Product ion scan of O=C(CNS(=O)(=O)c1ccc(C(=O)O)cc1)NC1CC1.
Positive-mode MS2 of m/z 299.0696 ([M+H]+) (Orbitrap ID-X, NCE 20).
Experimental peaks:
Abundant:
58.065 [C3H8N+]
Less abundant:
184.990 [C7H5O4S+], 214.017 [C8H8NO4S+]
